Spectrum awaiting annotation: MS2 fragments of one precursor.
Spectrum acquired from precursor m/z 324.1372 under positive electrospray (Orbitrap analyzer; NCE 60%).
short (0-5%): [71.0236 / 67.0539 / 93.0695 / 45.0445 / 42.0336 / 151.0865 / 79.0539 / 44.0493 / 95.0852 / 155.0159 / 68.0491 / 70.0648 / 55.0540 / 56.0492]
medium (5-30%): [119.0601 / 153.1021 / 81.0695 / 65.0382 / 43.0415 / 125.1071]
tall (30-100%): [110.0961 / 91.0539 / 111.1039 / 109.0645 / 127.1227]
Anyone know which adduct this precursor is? [M+H]+
What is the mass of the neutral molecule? 323.1304
Proposed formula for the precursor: C15H22N3O3S+
Which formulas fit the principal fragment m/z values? 127.1227 C7H15N2+; 119.0601 C7H7N2+; 111.1039 C7H13N+; 110.0961 C7H12N+; 91.0539 C7H7+
Give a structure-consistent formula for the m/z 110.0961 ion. C7H12N+
Interpret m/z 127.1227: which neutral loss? C8H7NO3S
So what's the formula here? C15H21N3O3S
Anyone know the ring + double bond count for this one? 7
Chemical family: Benzenoids > Benzene and substituted derivatives > Benzenesulfonamides
What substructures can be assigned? sulfonamide, urea, benzene ring, pyrrolidine
Structure, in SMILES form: Cc1ccc(S(=O)(=O)NC(=O)NN2CC3CCCC3C2)cc1
Record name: gliclazide
